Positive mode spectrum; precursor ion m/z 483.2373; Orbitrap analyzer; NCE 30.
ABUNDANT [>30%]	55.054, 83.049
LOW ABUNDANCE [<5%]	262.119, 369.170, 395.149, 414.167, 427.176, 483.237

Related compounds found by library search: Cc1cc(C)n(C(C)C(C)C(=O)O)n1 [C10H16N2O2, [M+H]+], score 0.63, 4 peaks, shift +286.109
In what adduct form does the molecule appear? [M+H-H2O]+
Which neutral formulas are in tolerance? C28H36O8 (-0.9 ppm), C17H37F5N6OS2 (+3.1 ppm), C23H46Cl2N2OS2 (-4.5 ppm); 118 CHNOPSFCl formulas within 5 ppm
Formula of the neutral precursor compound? C28H36O8
Fragmentation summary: 414.167 C23H26O7+, 83.049 C5H7O+, 55.054 C4H7+
Compound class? Phenylpropanoids and polyketides > Tannins
NP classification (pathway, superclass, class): Shikimates and Phenylpropanoids; Lignans
Molecular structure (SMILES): CC=C(C)C(=O)Oc1c(OC)c(OC)cc2c1-c1c(cc(OC)c(OC)c1OC)CC(C)(O)C(C)C2
Source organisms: Schisandra chinensis
